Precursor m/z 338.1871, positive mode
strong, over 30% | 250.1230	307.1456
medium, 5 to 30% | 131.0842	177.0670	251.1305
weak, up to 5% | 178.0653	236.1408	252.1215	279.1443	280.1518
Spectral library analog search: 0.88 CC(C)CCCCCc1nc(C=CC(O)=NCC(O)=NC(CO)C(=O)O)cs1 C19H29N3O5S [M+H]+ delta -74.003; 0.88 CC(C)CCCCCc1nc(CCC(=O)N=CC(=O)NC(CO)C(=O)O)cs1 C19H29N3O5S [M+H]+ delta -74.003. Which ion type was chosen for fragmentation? [M+H]+. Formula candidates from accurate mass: C20H23N3O2 (+2.4 ppm), C16H29ClFNO3 (-6.5 ppm), C15H21F2N7 (-8.4 ppm); 30 CHNOPSFCl formulas within 10 ppm. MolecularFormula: C20H23N3O2. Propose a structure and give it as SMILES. c1cc(NC2CC(c3ccccc3)C2)cc(C(=O)NCC(=O)NC)c1. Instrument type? Bruker timsTOF Pro 2. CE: 20 eV. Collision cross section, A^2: 195.2.
